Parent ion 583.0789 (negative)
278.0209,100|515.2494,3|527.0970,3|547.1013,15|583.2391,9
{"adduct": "[M+Cl]-", "formula": "C23H16F8N4O3", "neutral_losses": "ClH (hydrogen chloride) to 547.1013", "name": "APS6-45", "smiles": "CNC(=O)c1cc(Oc2ccc(NC(=O)Nc3cc(C(F)(C(F)(F)F)C(F)(F)F)ccc3F)cc2)ccn1", "instrument": "Orbitrap ID-X", "collision_energy": "NCE 20"}
